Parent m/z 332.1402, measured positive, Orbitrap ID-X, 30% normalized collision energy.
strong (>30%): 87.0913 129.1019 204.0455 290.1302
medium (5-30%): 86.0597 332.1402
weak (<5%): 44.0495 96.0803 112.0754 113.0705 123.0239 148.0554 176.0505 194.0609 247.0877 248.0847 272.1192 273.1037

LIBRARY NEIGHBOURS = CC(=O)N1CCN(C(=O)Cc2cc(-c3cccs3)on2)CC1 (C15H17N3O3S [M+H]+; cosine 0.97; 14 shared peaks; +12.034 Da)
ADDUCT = [M+H]+
FORMULA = C17H18FN3O3
SMILES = CC(=O)N1CCN(C(=O)Cc2cc(-c3ccc(F)cc3)on2)CC1
